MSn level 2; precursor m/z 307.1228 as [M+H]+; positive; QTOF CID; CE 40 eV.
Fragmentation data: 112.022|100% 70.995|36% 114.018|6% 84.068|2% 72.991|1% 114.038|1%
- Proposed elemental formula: C14H18N4O2S
- Groups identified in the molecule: amide, tertiary amine, piperazine, thiazole
- Structure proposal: Cc1cc(C(=O)N2CCN(Cc3csc(C)n3)CC2)on1
